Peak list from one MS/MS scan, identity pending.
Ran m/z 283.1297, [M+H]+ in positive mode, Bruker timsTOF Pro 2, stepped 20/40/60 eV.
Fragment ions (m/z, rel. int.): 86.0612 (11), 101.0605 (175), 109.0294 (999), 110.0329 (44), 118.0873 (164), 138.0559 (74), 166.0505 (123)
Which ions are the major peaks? 166.0505 C8H8NO3+, 138.0559 C7H8NO2+, 118.0873 C5H12NO2+, 109.0294 C6H5O2+, 101.0605 C5H9O2+. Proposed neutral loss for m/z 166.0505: C5H11NO2. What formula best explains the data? C13H18N2O5. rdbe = 6. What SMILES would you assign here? COC(=O)CCCNC(=O)CNC(=O)c1ccoc1C.
